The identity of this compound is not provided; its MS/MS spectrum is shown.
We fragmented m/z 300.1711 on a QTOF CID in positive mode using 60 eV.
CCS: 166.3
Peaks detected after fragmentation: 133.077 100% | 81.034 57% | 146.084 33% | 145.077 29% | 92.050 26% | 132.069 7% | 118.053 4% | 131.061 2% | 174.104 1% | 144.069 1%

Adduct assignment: [M+H]+
neutral_monoisotopic_mass: 299.1634
Which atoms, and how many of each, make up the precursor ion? C17H22N3O2+
Fragment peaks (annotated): 146.084 C9H10N2+, 133.077 C8H9N2+, 81.034 C5H5O+
Deduce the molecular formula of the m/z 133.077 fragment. C8H9N2+
Which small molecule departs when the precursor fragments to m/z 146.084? C8H12NO2
What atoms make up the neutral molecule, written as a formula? C17H21N3O2
Total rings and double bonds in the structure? 9
Functional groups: methoxy; tertiary amine; pyridine; furan; imidazole
Give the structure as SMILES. COCCN(Cc1ccco1)Cc1cnc2cc(C)ccn12
